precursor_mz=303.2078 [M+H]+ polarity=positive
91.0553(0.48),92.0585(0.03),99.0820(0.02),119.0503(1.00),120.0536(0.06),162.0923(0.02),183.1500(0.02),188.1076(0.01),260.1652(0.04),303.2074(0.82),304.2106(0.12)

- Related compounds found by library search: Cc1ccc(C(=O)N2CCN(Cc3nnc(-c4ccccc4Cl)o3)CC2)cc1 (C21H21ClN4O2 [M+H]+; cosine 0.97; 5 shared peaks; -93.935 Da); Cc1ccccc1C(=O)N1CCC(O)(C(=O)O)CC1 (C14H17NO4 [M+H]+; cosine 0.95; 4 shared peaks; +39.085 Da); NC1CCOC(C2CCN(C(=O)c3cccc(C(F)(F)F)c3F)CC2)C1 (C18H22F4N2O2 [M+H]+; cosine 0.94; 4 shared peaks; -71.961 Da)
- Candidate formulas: C11H26N8S (+1.4 ppm), C16H31O3P (-1.8 ppm), C17H31ClO2 (-2.4 ppm), C18H26N2O2 (+3.6 ppm), C15H30N2O2S (-7.5 ppm); 13 CHNOPSFCl formulas within 10 ppm
- Deduce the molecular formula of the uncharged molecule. C18H26N2O2
- Assign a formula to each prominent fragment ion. 260.1652 C16H22NO2+; 119.0503 C8H7O+; 91.0553 C7H7+
- Top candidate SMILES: C1COCCC1CN1CCN(C(=O)c2ccc(C)cc2)CC1
- Instrument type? Bruker timsTOF Pro 2
- CE: stepped 20/40/60 eV
